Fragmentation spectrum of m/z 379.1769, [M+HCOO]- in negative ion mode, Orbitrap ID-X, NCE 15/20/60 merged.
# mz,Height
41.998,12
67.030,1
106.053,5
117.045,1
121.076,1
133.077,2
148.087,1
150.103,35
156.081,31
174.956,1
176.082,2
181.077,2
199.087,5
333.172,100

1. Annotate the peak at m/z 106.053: C6H6N2-
2. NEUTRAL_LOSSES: CH2O2 (formic acid from the adduct) to 333.172
3. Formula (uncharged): C20H22N4O
4. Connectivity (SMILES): C1CCC(c2ncc[nH]2)N(C(=O)c2ccc(Cc3ccccc3)[nH]2)C1
